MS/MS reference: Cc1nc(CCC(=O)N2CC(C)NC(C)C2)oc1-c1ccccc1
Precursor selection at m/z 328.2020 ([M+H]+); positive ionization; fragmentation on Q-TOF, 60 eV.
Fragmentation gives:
<5%:
115.055, 172.076
5-30%:
77.039, 117.070
>30%:
103.055
Collision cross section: 187.2
